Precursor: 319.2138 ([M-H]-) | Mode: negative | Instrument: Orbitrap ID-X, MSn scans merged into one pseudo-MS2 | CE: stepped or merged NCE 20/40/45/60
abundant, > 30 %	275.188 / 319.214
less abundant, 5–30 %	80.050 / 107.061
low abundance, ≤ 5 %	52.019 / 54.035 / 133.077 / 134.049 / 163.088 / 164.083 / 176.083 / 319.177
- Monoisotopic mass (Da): 320.2212
- Which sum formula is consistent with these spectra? C17H28N4O2
- What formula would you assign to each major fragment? 275.188 C15H23N4O-, 107.061 C6H7N2-, 80.050 C5H6N-, 54.035 C3H4N-
- Structure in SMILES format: C1(C)OC(C)Cc2c(C(=O)N3CCN(CC(C)C)CC3)n[nH]c21
